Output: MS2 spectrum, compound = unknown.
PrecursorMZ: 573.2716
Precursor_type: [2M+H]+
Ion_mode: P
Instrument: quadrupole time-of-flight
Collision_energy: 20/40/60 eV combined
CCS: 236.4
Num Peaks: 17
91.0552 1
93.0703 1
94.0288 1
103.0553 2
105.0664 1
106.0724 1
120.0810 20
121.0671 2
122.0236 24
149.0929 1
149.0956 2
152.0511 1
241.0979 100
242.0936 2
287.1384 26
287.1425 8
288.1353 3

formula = C16H18N2O3
smiles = c1cc(CNC(=O)c2ccc(O)nc2)ccc1COCC
name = N-{[4-(ethoxymethyl)phenyl]methyl}-6-hydroxypyridine-3-carboxamide
